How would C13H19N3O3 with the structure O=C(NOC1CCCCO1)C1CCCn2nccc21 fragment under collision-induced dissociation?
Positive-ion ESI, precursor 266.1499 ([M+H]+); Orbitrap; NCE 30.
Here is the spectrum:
HIGH (>30%):
121.0759 [C7H9N2+]; 164.0817 [C8H10N3O+]; 182.0923 [C8H12N3O2+]
MID (5-30%):
41.0386 [C3H5+]; 69.0333 [C4H5O+]; 85.0646 [C5H9O+]; 94.0650 [C6H8N+]; 96.0442 [C5H6NO+]
LOW (<5%):
81.0445 [C4H5N2+]; 122.0347 [C5H4N3O+]; 122.0837 [C7H10N2+]; 266.1499 [C13H20N3O3+]
